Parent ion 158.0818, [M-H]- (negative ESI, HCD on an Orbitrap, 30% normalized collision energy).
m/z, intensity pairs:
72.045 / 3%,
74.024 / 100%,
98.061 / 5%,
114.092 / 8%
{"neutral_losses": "CO2 (carbon dioxide) to 114.092, C2H4O2 (acetic acid) to 98.061", "formula": "C7H13NO3", "np_class": "Amino acids and Peptides > Small peptides > Dipeptides", "smiles": "C(=O)(CC(C)C)NCC(=O)O", "name": "N-Isovaleroylglycine", "reported_from": "Homo sapiens"}
